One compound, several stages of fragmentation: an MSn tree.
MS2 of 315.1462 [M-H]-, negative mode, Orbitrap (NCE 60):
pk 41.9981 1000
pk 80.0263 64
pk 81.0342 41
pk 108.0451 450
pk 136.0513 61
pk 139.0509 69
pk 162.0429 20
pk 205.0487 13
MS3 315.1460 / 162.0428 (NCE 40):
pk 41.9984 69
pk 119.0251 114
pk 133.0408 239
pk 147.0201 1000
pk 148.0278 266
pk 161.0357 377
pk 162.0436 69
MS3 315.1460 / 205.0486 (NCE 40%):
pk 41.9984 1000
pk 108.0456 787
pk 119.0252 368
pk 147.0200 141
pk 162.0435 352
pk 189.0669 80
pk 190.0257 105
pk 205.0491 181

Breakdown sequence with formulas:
C16H19N4O3-, minus C8H13N2O gives C8H6N2O2-
1. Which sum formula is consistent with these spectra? C16H20N4O3
2. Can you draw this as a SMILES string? CC(C)C(NC(=O)c1cccc(=O)n1C)c1nc(C2CC2)no1
